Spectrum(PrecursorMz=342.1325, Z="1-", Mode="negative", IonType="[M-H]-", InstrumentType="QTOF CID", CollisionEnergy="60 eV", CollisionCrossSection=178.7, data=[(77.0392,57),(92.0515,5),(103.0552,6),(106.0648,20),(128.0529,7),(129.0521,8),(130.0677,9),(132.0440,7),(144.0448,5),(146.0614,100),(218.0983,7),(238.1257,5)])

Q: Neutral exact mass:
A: 343.1395
Q: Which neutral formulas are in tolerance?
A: C17H20F3NO3 (+0.7 ppm), C10H20F3N7OS (-1.3 ppm), C9H19F2N7O5 (-5.2 ppm); 56 CHNOPSFCl formulas within 10 ppm
Q: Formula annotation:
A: C17H20F3NO3
Q: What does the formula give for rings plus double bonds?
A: 7
Q: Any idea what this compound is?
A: 4-(2-{[2-(trifluoromethyl)cyclohexyl]carbamoyl}ethyl)benzoic acid
Q: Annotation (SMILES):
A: O=C(CCc1ccc(C(=O)O)cc1)NC1CCCCC1C(F)(F)F
